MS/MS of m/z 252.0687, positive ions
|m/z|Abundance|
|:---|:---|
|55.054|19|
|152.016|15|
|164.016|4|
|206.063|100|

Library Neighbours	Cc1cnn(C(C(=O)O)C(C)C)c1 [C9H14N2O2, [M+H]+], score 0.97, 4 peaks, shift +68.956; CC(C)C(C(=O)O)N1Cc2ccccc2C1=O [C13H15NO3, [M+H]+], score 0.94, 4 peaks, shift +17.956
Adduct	[M+H]+
Neutral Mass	251.0616
Formula	C12H13NO3S
Fragments	206.063 C11H12NOS+, 152.016 C7H6NOS+, 55.054 C4H7+
Neutral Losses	CH2O2 (formic acid (or H2O + CO)) to 206.063
Smiles	CC(C)C(C(=O)O)n1sc2ccccc2c1=O
Instrument	Orbitrap ID-X
Collision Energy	NCE 30
